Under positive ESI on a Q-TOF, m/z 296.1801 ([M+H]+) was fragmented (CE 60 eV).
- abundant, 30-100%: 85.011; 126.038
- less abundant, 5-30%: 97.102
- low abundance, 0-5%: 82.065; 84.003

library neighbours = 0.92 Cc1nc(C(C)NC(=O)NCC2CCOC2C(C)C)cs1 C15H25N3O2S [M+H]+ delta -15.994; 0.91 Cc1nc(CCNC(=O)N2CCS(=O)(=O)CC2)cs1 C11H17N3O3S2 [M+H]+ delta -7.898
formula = C15H25N3OS
smiles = Cc1nc(C(C)NC(=O)N(C)C2CCC(C)CC2)cs1
